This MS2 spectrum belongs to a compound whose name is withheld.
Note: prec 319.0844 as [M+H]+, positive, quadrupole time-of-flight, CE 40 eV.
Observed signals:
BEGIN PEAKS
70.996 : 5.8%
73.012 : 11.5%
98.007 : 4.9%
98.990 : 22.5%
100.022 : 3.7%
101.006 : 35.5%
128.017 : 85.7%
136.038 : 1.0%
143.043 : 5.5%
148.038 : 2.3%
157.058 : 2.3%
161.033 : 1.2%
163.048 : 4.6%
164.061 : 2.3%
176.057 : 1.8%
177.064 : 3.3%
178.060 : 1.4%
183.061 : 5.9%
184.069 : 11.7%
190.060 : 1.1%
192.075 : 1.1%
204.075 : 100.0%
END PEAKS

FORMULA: C12H13F3N4OS
SMILES: COc1nscc1CN(C)c1nc(C)cc(C(F)(F)F)n1
